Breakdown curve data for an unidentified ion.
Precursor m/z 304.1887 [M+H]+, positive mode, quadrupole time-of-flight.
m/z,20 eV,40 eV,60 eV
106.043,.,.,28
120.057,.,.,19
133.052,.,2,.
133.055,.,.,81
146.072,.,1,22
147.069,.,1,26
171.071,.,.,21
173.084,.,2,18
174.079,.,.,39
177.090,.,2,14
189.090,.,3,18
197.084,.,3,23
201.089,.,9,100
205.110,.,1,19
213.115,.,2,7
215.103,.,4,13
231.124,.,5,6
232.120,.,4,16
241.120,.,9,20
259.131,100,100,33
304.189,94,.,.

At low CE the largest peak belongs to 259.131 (C12H15N6O+); by high CE, 201.089 (C9H9N6+) is largest.
Fragments	259.131 C12H15N6O+; 241.120 C12H13N6+; 215.103 C10H11N6+; 205.110 C10H13N4O+; 201.089 C9H9N6+; 189.090 C8H9N6+; 177.090 C7H9N6+; 174.079 C8H8N5+
Formula	C14H21N7O
Smiles	CN(C)CC1CC(O)CN1c1cc(Nc2cn[nH]c2)ncn1
